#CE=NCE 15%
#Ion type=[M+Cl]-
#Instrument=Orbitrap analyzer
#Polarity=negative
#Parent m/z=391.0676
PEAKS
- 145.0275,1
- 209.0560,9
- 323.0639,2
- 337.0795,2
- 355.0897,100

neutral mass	356.0984
candidate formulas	C16H15F3N2O4 (-0.5 ppm), C18H19ClF2O3 (-2.5 ppm), C11H18F6N2O2S (-3.1 ppm), C12H25N2O4PS2 (-3.2 ppm); 55 CHNOPSFCl formulas within 5 ppm
formula	C16H15F3N2O4
